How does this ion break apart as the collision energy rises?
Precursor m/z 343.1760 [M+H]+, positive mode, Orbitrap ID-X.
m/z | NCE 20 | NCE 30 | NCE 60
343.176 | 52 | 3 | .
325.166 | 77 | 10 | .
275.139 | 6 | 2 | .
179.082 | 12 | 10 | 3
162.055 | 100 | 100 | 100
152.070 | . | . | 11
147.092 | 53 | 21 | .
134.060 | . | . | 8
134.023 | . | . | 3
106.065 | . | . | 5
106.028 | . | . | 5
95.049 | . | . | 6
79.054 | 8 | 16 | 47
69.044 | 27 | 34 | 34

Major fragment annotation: 325.166 C18H21N4O2+; 179.082 C9H11N2O2+; 162.055 C9H8NO2+; 147.092 C9H11N2+; 79.054 C6H7+; 69.044 C3H5N2+. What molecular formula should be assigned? C18H22N4O3. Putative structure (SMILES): O=C(NC1CC(Cn2cccn2)CC1O)c1cnc2c(c1)CCCO2.
